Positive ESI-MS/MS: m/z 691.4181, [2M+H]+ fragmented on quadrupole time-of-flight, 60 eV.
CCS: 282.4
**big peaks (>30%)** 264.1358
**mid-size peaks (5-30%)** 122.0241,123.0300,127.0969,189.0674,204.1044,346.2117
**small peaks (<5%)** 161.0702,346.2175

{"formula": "C19H27N3O3", "smiles": "CN1CCOC2CN(C(=O)c3ccnc(OC4CCCCC4)c3)CC21", "name": "4-[(4aS,7aR)-4-methyl-octahydropyrrolo[3,4-b][1,4]oxazine-6-carbonyl]-2-(cyclohexyloxy)pyridine"}
